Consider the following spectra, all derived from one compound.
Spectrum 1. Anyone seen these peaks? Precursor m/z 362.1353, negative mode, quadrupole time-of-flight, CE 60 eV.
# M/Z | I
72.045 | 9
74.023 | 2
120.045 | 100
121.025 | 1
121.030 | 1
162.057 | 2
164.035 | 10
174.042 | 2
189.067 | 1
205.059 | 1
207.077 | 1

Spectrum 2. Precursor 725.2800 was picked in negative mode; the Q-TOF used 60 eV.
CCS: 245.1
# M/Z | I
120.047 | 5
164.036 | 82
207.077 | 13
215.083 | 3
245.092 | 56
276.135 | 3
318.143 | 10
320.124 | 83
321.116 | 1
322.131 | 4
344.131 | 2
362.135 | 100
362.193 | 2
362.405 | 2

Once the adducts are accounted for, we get 363.1426 from 362.1353 as [M-H]-, 363.1436 from 725.2800 as [2M-H]-.
What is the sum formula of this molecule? C17H21N3O6
Interpreted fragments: from the [M-H]- precursor, 164.035 C8H6NO3-; 120.045 C7H6NO-; 72.045 C3H6NO-
What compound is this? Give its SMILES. c1c(C(N)=O)cccc1C(=O)N1CCOC(CN(CC(=O)O)C(C)=O)C1
Compound: 2-(N-{[4-(3-carbamoylbenzoyl)morpholin-2-yl]methyl}acetamido)acetic acid
